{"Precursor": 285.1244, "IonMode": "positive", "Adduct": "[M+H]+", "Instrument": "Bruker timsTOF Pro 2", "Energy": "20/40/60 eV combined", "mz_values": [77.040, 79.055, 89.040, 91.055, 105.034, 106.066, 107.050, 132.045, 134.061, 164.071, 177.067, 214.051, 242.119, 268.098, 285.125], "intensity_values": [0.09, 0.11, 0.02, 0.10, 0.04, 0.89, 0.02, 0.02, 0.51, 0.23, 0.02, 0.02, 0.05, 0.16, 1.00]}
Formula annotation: C16H16N2O3
Top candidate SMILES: NC(=O)c1ccc(CN2C(=O)C3CC=CCC3C2=O)cc1
